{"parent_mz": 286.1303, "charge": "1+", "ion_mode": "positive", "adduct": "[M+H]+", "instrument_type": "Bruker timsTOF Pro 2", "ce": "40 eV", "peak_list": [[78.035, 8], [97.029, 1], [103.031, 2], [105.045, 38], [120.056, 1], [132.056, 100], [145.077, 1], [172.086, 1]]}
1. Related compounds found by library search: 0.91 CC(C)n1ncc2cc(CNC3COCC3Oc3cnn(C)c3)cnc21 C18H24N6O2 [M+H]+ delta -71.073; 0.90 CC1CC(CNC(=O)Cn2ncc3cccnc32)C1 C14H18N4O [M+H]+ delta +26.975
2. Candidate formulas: C14H15N5O2 (+1.6 ppm), C10H20FNO7 (+2.3 ppm), C11H21F2NO3S (+7.0 ppm); 20 CHNOPSFCl formulas within 10 ppm
3. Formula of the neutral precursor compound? C14H15N5O2
4. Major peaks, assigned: 132.056 C7H6N3+; 105.045 C6H5N2+; 78.035 C5H4N+
5. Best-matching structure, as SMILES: c1(C)noc(C2OCCC2CNc2cccnc2C#N)n1
